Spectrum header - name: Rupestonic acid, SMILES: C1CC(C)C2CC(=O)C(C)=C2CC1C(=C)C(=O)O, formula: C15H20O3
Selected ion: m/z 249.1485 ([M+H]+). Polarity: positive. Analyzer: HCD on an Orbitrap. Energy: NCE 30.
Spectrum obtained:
81.070 49 C6H9+
107.085 74 C8H11+
109.065 32 C7H9O+
119.085 42 C9H11+
135.080 100 C9H11O+
159.117 27 C12H15+
177.127 59 C12H17O+
185.133 55 C14H17+
203.143 33 C14H19O+
213.128 33 C15H17O+
231.138 49 C15H19O2+
249.149 79 C15H21O3+
